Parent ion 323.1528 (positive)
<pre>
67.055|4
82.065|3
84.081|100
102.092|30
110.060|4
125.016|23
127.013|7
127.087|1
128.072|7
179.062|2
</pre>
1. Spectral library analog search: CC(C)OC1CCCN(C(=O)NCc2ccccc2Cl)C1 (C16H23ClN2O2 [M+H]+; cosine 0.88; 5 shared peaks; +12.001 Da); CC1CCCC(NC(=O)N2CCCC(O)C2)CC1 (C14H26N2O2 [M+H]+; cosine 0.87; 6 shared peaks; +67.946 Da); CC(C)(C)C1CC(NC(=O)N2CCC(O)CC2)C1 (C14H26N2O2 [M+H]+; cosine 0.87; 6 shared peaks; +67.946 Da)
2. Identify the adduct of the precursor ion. [M+H]+
3. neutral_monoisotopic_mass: 322.1448
4. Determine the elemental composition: C17H23ClN2O2
5. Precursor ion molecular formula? C17H24ClN2O2+
6. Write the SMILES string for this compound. O=C(NC1CCC(c2cccc(Cl)c2)C1)N1CCC(O)CC1
7. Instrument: Bruker timsTOF Pro 2
8. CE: 40 eV
9. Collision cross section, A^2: 172.7
